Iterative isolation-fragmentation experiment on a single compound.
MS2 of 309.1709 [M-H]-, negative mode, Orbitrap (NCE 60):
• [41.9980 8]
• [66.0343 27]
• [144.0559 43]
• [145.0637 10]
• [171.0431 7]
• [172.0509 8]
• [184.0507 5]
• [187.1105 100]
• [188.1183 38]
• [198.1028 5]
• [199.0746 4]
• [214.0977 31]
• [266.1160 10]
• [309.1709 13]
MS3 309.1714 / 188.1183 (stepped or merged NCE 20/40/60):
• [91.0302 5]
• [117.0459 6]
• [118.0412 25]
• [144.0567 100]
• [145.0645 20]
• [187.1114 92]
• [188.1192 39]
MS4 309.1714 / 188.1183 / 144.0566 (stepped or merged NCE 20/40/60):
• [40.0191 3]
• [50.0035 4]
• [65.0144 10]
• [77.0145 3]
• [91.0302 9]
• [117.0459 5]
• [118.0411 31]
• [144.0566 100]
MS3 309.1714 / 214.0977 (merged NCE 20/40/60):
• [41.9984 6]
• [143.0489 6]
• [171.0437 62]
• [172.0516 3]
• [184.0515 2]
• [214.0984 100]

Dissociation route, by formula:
C18H21N4O-, minus C7H7NO gives C11H14N3-, minus C3H8 gives C8H6N3-
C18H21N4O-, minus C6H9N gives C12H12N3O-
formula: C18H22N4O
smiles: CC(C)Cc1nc2ccc(NC(=O)C(C)n3cccc3)cc2[nH]1
